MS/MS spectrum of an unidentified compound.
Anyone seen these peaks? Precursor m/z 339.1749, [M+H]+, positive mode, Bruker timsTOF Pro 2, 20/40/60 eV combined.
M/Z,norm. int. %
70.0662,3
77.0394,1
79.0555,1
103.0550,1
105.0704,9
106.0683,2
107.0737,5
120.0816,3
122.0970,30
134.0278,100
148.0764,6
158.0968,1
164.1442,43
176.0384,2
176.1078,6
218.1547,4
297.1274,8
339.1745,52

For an [M+H]+ ion, the uncharged species has mass 339.1749 - 1.0073 = 338.1676 Da.
Elemental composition C17H26N2O3S (+3.6 ppm, RDBE 6), picked from 41 formulas within 10 ppm.
Product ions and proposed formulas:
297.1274 C14H21N2O3S+, loss of propene (C3H6)
176.1078 C11H14NO+, loss of C6H13NO2S
164.1442 C11H18N+, loss of C6H9NO3S
148.0764 C9H10NO+, loss of C8H17NO2S
134.0278 C4H8NO2S+, loss of C13H19NO
122.0970 C8H12N+, loss of C9H15NO3S
105.0704 C8H9+, loss of C9H18N2O3S
Which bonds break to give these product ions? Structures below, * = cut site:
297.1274 *N(C(=O)CCN1CCCS1(=O)=O)c1cc(C)ccc1C
164.1442 *N(c1cc(C)ccc1C)C(C)C
148.0764 *C(=O)N(*)c1cc(C)ccc1C
134.0278 *CN1CCCS1(=O)=O
It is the C17H26N2O3S compound drawn as Cc1ccc(C)c(N(C(=O)CCN2CCCS2(=O)=O)C(C)C)c1.
